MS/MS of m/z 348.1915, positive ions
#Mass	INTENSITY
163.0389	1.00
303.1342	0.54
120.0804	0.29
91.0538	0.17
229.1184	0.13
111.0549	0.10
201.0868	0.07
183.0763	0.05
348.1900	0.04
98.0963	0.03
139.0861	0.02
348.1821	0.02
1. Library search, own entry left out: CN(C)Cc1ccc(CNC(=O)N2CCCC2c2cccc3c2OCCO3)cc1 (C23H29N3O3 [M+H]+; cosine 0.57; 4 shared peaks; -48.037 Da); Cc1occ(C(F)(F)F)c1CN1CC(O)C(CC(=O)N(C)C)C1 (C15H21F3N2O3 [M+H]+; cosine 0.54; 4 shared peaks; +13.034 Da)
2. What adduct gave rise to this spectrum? [M+H]+
3. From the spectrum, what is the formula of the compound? C18H25N3O4
4. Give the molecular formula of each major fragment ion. 303.1342 C16H19N2O4+; 163.0389 C9H7O3+; 120.0804 C8H10N+; 111.0549 C5H7N2O+; 98.0963 C6H12N+; 91.0538 C7H7+
5. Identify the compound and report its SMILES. CN(C)C(=O)N1CCC(CNC(=O)c2cccc3c2OCCO3)CC1
6. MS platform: Orbitrap ID-X
7. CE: 30% (normalized)
